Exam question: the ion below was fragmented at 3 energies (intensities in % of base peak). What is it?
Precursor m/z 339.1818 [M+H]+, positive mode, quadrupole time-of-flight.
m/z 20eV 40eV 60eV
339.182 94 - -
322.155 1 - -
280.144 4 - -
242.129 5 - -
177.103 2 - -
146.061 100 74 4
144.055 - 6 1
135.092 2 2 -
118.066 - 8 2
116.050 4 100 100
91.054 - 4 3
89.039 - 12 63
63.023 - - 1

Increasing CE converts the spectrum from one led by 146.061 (C9H8NO+) to one led by 116.050 (C8H6N+).
Q: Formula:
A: C19H22N4O2
Q: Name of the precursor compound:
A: 4-{[3,5-dimethyl-4-(6-oxopiperidin-2-yl)-1H-pyrazol-1-yl]methyl}-3-methoxybenzonitrile
Q: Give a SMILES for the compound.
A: COc1cc(C#N)ccc1Cn1nc(C)c(C2CCCC(=O)N2)c1C
